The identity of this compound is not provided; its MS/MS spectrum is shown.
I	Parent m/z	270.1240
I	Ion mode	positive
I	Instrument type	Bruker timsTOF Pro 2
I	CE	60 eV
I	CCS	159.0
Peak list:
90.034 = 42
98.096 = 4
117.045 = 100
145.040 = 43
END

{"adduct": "[M+H-NH3]+", "formula": "C15H18N4O2", "smiles": "C1(C)CCN(C(=O)c2cc3cccnc3[nH]2)C(C(N)=O)C1"}
